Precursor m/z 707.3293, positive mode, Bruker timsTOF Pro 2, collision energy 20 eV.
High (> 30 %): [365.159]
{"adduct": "[2M+Na]+", "formula": "C18H22N4O3"}
